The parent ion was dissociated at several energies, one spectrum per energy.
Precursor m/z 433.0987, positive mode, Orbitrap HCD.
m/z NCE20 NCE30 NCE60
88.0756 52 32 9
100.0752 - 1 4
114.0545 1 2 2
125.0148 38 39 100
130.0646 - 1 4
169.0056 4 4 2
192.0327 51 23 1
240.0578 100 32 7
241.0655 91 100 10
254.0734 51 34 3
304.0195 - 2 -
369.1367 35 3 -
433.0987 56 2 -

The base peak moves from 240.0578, C15H11ClN+, at the lowest energy to 125.0148, C7H6Cl+, at the highest.
1. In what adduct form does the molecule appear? [M+H]+
2. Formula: C21H21ClN2O4S
3. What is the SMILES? O=C(CS(=O)(=O)c1cn(Cc2ccc(Cl)cc2)c2ccccc12)N1CCOCC1
